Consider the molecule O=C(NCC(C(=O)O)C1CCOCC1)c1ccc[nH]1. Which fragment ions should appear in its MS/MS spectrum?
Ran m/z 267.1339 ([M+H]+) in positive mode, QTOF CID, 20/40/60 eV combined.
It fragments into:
66.0347 2 C4H4N+
77.0392 3 C6H5+
83.0494 8 C5H7O+
94.0292 100 C5H4NO+
95.0499 10 C6H7O+
123.0559 9 C6H7N2O+
127.0756 10 C7H11O2+
139.0766 7 C8H11O2+
156.1023 6 C8H14NO2+
174.1126 10 C8H16NO3+
249.1237 20 C13H17N2O3+
